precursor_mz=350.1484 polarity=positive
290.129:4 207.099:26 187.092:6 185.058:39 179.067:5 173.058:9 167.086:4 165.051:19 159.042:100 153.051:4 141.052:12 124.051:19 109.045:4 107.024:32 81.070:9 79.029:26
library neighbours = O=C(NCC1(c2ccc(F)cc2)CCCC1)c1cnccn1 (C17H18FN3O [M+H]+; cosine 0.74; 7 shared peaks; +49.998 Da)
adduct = [M+H]+
formula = C18H18F3N3O
precursor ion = C18H19F3N3O+
fragments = 185.058 C10H8F3+; 165.051 C10H7F2+; 159.042 C8H6F3+; 107.024 C5H3N2O+; 79.029 C4H3N2+
smiles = O=C(NCC1(c2cccc(C(F)(F)F)c2)CCCC1)c1cnccn1
instrument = Bruker timsTOF Pro 2
collision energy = 40 eV
ccs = 175.7
